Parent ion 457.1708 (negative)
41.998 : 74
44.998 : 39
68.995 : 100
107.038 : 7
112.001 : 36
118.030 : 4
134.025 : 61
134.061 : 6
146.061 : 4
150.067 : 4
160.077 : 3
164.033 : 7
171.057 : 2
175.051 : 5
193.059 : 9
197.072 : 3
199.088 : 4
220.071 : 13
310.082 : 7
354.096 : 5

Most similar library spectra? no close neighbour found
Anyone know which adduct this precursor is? [M+HCOO]-
Anyone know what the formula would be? C19H23F3N4O3
Major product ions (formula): 134.025 C7H4NO2-; 68.995 CF3-; 41.998 CNO-
Motif-indicating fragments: 41.998 = cyanate
Resolved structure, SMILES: CCCCOc1ccc(NC(=O)N2CCC(c3nnc(C(F)(F)F)o3)CC2)cc1
Instrument: Orbitrap ID-X
CE: NCE 60%
